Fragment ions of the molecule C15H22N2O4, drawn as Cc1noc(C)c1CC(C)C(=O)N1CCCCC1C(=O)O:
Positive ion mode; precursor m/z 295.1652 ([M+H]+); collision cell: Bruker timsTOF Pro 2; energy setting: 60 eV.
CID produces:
68.051 5 C4H6N+
77.040 4 C6H5+
79.055 3 C6H7+
80.050 8 C5H6N+
81.058 8 C5H7N+
82.066 3 C5H8N+
84.082 100 C5H10N+
94.066 5 C6H8N+
95.073 3 C6H9N+
96.082 11 C6H10N+
106.066 3 C7H8N+
110.061 7 C6H8NO+
130.087 2 C6H12NO2+
CCS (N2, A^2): 164.6
